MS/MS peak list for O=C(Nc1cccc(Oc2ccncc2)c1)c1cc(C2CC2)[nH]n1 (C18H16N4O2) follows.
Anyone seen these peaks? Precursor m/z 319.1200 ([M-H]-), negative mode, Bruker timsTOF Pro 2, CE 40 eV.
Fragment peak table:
Major (> 30 %): m/z 107.0620 [C6H7N2-], 94.0302 [C5H4NO-]
Moderate (5–30 %): m/z 211.0525 [C12H7N2O2-], 209.0720 [C13H9N2O-], 185.0717 [C11H9N2O-], 276.1147
Minor (≤ 5 %): m/z 65.0146 [C3HN2-], 144.0459, 134.0249 [C7H4NO2-], 319.1239, 168.0463 [C11H6NO-], 183.0562 [C11H7N2O-]
Ion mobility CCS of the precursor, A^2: 186.6
